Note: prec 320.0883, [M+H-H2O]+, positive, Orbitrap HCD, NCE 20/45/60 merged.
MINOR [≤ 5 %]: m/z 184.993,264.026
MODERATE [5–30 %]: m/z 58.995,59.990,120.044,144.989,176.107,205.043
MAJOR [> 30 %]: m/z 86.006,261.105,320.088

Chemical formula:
C15H19N3O2S2
What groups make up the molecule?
amide, thioether, benzene ring
Structure, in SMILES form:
CCCCOc1cccc(C(=O)NC(=S)NC2=NCCS2)c1
